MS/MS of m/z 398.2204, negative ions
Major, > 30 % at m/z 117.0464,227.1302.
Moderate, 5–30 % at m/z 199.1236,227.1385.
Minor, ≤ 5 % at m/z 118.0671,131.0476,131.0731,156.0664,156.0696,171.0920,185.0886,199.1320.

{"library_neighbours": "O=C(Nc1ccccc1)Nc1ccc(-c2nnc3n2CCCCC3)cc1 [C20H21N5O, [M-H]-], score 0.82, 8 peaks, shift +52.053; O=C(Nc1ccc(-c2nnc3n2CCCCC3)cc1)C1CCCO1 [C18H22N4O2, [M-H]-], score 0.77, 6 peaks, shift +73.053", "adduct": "[M+HCOO]-", "formula": "C20H27N5O", "groups": "urea; benzene ring", "name": "3-cyclohexyl-1-(4-{5H,6H,7H,8H,9H-[1,2,4]triazolo[4,3-a]azepin-3-yl}phenyl)urea", "smiles": "O=C(Nc1ccc(-c2nnc3n2CCCCC3)cc1)NC1CCCCC1", "instrument": "Bruker timsTOF Pro 2", "collision_energy": "60 eV", "ccs": "214.0"}
